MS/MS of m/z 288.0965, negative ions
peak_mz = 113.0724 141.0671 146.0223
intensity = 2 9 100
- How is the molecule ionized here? [M-H]-
- Best-fit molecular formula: C12H14F3N3O2
- Any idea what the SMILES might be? CC(C)NC(=O)CNC(=O)c1cccnc1C(F)(F)F
- Instrument: Bruker timsTOF Pro 2
- CE: 40 eV
- CCS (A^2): 160.7
